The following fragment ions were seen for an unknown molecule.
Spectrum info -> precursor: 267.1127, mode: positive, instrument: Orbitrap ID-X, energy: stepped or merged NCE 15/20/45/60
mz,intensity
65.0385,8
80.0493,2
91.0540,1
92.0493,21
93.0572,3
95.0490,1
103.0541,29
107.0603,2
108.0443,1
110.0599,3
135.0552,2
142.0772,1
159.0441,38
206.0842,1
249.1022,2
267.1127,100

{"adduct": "[M+H]+", "formula": "C16H14N2O2", "smiles": "Cc1cccc2cc(C(=O)NCc3cccnc3)oc12"}
